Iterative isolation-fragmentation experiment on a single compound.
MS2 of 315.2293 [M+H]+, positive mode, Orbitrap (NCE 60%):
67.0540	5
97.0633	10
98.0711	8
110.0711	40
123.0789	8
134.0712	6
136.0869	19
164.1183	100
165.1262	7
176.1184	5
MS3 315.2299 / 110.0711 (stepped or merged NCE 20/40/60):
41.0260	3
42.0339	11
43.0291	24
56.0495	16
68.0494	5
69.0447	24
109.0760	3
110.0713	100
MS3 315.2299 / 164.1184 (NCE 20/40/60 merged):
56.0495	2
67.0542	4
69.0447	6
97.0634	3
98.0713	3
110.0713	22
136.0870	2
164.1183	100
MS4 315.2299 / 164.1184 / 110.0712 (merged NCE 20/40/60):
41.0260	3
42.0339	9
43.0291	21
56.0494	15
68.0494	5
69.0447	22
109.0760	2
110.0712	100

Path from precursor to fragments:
C17H27N6+, minus C12H19N3 gives C5H8N3+
C17H27N6+, minus C8H13N3 gives C9H14N3+, minus C4H6 gives C5H8N3+
1. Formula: C17H26N6
2. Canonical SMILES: CC(C)Cc1cc(N2CCC(Cc3nncn3C)CC2)ncn1
